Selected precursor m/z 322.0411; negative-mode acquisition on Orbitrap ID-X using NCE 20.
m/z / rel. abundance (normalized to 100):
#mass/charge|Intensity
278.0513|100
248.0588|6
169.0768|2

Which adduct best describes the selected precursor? [M-H]-
What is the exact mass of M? 323.0495
Formula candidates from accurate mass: C11H18Cl2F3NS (-1.7 ppm), C15H15ClNO3P (+1.8 ppm), C14H14ClN3O2S (-3.6 ppm), C8H13ClF3N3O5 (-3.7 ppm), C6H16Cl2FN7OS (-4.4 ppm); 41 CHNOPSFCl formulas within 5 ppm
Formula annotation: C14H14ClN3O2S
Which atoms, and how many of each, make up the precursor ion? C14H13ClN3O2S-
Q: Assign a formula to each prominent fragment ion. 278.0513 C13H13ClN3S-
Rings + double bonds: 9
Can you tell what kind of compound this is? Organosulfur compounds > Thioethers > Aryl thioethers
SMILES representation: Cc1cccc(Nc2cc(Cl)nc(SCC(=O)O)n2)c1C
Compound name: Pirinixic acid
